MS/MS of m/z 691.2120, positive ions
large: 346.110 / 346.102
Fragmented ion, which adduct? [2M+H]+. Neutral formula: C18H16FNO5. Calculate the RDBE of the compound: 11. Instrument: Bruker timsTOF Pro 2. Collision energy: 20 eV. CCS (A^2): 242.8.
